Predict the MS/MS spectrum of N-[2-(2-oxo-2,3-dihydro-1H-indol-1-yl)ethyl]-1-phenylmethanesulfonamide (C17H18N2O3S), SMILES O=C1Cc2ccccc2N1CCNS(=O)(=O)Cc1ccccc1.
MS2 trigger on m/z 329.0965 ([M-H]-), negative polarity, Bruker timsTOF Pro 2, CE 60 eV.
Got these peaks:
{144.046, 1000} = C9H6NO-; {132.046, 932} = C8H6NO-; {131.038, 451} = C8H5NO-; {116.051, 309} = C8H6N-; {175.087, 236} = C10H11N2O-; {78.973, 169} = HNO2S-; {158.061, 80} = C10H8NO-
Ion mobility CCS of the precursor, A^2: 168.0
